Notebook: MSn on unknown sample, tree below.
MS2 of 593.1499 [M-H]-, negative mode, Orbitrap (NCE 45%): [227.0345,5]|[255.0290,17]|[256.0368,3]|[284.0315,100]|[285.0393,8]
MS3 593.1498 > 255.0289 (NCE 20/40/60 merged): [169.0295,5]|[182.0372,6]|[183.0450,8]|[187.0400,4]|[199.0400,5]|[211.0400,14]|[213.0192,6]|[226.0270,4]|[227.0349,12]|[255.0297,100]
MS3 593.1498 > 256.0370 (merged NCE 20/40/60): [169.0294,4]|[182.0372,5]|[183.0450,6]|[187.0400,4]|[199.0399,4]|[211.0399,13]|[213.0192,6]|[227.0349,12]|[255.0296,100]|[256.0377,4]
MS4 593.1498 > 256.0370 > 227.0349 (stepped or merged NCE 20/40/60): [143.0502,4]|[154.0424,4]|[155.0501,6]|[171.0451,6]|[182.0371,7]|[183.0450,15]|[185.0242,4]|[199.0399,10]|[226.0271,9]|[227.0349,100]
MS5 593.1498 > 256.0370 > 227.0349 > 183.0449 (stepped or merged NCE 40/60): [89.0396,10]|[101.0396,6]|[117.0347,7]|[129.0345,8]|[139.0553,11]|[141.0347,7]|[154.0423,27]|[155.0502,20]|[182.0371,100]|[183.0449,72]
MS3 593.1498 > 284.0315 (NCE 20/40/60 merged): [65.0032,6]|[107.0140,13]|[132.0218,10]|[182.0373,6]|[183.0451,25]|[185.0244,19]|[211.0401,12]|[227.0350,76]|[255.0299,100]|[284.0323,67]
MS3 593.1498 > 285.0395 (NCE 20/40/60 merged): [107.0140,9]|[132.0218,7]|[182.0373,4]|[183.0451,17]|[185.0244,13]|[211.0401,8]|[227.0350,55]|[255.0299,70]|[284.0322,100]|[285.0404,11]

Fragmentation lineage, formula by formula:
C27H29O15- -(C13H22O10)-> C14H7O5-
C27H29O15- -(C13H21O10)-> C14H8O5- -(CHO)-> C13H7O4- -(CO2)-> C12H7O2-
C27H29O15- -(C12H21O9)-> C15H8O6-
C27H29O15- -(C12H20O9)-> C15H9O6-
1. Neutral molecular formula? C27H30O15
2. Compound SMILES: CC1OC(OC2C(Oc3c(-c4ccc(O)cc4)oc4cc(O)cc(O)c4c3=O)OC(CO)C(O)C2O)C(O)C(O)C1O
3. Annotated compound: kaempferol 3-neohesperidoside
4. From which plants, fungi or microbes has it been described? Ginkgo biloba, Clitoria ternatea and 10 more
